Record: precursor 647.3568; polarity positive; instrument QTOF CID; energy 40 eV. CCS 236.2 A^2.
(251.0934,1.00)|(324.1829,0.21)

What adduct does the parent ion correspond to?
[2M+H]+
State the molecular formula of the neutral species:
C18H21N5O
Does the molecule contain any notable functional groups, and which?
amide, aniline nitrogen, benzene ring, pyrazole, pyrimidine
Please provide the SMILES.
CCN(CC)C(=O)c1ccc(NCc2cnc3ccnn3c2)cc1
